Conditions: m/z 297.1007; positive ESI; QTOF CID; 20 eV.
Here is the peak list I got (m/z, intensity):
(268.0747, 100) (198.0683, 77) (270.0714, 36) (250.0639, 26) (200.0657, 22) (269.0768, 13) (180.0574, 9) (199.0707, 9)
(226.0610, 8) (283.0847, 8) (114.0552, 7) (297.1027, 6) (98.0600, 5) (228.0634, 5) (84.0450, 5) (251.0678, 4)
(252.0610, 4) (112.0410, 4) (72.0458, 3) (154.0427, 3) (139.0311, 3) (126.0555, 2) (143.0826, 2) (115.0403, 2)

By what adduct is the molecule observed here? [M+H]+
Formulas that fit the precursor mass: C14H17ClN2O3 (+2.2 ppm), C12H13FN4O4 (+4.5 ppm), C9H14F6N2O2 (-8.5 ppm); 41 CHNOPSFCl formulas within 10 ppm
What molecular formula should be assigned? C14H17ClN2O3
Main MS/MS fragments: 268.0747 C13H15ClNO3+, 250.0639 C13H13ClNO2+, 198.0683 C10H13ClNO+
Putative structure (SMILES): O=C(N1CCOC(c2cccc(Cl)c2)C1)C1(O)CNC1
